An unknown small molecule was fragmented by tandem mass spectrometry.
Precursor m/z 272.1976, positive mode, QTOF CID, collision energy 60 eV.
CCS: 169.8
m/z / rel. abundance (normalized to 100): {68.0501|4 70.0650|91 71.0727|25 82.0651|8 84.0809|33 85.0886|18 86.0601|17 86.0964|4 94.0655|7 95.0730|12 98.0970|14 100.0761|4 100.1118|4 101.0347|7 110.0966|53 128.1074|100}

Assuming [M+H]+, what neutral mass results? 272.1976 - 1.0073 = 271.1903 Da.
Q: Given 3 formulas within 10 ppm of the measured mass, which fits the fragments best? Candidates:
C13H25N3O3 +2.7 ppm, 100%
C11H22FN7 -6.4 ppm, 68%
C13H25F4N -7.3 ppm, 13%
m/z 101.0347 cannot arise from C11H22FN7, but from C13H25N3O3 it is readily C3H5N2O2+.
Best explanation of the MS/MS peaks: C13H25N3O3 (+2.7 ppm, RDBE 3).
Diagnostic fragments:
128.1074 C7H14NO+, loss of C6H12N2O2
110.0966 C7H12N+, loss of C6H14N2O3
84.0809 C5H10N+, loss of C8H16N2O3
71.0727 C4H9N+, loss of C9H17N2O3
70.0650 C4H8N+, loss of C9H18N2O3
Matched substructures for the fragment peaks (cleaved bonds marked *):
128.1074 *CN1CC(C)OC(C)C1
71.0727 *NC(C)(C)C
70.0650 *NC(C)(C)C
These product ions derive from CC1CN(CC(=O)NC(=O)NC(C)(C)C)CC(C)O1, molecular formula C13H25N3O3.
